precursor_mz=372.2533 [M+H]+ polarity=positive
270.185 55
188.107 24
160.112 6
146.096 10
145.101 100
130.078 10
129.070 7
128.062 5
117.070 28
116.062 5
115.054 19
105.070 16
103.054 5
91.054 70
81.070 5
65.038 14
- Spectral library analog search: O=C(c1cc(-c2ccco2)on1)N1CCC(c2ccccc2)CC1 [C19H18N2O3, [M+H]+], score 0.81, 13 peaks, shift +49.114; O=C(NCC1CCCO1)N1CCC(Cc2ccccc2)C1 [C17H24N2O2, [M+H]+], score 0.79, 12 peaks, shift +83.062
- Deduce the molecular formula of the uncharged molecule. C23H33NO3
- Annotate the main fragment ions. 270.185 C18H24NO+; 145.101 C11H13+; 91.054 C7H7+
- Structure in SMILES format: O=C(C1CCC(OCC2CCCO2)CC1)N1CCC(c2ccccc2)CC1
- Instrument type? Orbitrap ID-X, MSn scans merged into one pseudo-MS2
- Which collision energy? NCE 20/30/40/60 merged
